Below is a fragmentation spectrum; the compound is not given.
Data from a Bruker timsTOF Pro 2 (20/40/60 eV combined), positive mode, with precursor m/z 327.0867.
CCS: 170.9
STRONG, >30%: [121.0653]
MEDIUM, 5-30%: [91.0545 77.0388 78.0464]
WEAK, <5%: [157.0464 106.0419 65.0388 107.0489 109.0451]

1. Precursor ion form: [M+H]+
2. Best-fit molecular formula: C16H16F2O3S
3. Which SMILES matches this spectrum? COc1cccc(CS(=O)Cc2cccc(OC(F)F)c2)c1
